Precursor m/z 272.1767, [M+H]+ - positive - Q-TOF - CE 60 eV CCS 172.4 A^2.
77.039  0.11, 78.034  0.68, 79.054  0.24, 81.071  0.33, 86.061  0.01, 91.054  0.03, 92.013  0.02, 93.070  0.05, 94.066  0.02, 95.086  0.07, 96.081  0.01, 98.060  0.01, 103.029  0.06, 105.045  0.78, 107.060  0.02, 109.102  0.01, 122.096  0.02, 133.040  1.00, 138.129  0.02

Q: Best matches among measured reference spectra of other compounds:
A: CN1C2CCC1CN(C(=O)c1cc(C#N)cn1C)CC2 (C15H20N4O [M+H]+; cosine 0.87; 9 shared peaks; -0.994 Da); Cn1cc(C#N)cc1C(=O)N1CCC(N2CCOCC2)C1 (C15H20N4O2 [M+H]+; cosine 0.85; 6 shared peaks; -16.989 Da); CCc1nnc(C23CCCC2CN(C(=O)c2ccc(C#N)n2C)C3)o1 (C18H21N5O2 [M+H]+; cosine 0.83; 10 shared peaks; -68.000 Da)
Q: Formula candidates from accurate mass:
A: C14H26NO2P (-2.6 ppm), C16H21N3O (+3.5 ppm), C11H21F4N3 (+8.3 ppm); 9 CHNOPSFCl formulas within 10 ppm
Q: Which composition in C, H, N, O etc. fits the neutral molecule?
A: C16H21N3O
Q: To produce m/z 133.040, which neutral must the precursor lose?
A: C9H17N
Q: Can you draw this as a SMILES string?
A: Cn1cc(C#N)cc1C(=O)N1CCC2(CCCCC2)C1
